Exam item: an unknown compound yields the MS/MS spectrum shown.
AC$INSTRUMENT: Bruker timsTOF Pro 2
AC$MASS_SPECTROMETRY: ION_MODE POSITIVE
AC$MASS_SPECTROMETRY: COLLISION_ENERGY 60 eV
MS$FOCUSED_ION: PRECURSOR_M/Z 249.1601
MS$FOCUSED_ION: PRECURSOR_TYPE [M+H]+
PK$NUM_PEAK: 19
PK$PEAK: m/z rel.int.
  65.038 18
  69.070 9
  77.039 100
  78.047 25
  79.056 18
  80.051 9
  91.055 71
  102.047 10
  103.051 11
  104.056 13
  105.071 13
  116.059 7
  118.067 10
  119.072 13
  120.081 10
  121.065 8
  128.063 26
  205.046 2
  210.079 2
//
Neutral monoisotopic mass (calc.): 248.1525. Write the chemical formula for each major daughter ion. 119.072 C8H9N+, 105.071 C8H9+, 102.047 C8H6+, 91.055 C7H7+, 79.056 C6H7+, 78.047 C6H6+, 77.039 C6H5+, 65.038 C5H5+. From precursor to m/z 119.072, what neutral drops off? C6H12NO2. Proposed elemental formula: C14H20N2O2. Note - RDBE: 6. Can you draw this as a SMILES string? CC1CC(NC(=O)NCc2cccc(CO)c2)C1.
